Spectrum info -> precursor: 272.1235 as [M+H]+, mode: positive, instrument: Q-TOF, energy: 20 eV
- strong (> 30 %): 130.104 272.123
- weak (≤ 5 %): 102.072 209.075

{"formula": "C12H18FN3OS", "fragments": "209.075 C10H13N2OS+; 130.104 C7H13FN+", "smiles": "Cc1cc(C(=O)NC2CCCN(CCF)C2)ns1"}
